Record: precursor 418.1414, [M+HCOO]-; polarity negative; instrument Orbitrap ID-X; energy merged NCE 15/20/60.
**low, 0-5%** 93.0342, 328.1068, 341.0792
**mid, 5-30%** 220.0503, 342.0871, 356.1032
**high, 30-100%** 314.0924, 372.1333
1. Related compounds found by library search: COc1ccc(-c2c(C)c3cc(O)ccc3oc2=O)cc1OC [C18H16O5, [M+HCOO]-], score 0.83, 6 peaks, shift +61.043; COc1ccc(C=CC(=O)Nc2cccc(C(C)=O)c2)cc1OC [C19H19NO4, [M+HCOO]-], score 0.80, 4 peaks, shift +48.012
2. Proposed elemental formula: C22H19N3O3
3. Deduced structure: COc1cc2ncnc(Nc3ccc(Oc4ccccc4)cc3)c2cc1OC
